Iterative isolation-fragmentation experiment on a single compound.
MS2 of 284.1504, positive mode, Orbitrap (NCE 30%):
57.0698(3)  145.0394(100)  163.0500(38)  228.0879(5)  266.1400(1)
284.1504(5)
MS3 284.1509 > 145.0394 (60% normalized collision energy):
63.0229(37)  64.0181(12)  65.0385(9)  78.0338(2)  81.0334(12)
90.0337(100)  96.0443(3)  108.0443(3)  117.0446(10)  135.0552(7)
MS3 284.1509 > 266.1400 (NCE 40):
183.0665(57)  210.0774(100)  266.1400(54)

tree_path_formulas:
C15H18N5O+ -(C7H13N3)-> C8H5N2O+
C15H18N5O+ -(H2O)-> C15H16N5+
- How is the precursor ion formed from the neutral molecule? [M+H]+
- Which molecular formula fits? C15H17N5O
- Structure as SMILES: c12ccccn1cnc2C(=O)Nc1cnn(CC(C)C)c1
